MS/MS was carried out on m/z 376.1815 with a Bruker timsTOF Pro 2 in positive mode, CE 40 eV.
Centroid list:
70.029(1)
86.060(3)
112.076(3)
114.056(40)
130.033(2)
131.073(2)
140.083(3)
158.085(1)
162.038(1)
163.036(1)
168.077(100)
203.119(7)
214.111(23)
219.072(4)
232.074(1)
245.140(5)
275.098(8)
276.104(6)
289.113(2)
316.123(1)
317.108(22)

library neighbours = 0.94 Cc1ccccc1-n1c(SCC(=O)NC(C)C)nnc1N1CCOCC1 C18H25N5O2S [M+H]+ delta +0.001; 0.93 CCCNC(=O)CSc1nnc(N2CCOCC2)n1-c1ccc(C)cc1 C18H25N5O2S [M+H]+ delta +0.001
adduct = [M+H]+
neutral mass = 375.1729
candidate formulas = C15H26FN5O3S (+0.5 ppm), C12H31Cl2N7S (+0.9 ppm), C10H30ClN9S2 (-3.2 ppm), C18H25N5O2S (+3.5 ppm), C15H27Cl2N7 (+9.9 ppm); 71 CHNOPSFCl formulas within 10 ppm
formula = C18H25N5O2S
fragments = 317.108 C15H17N4O2S+; 275.098 C13H15N4OS+; 245.140 C13H17N4O+; 219.072 C10H11N4S+; 214.111 C8H16N5S+
smiles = CCCNC(=O)CSc1nnc(N2CCOCC2)n1-c1ccccc1C
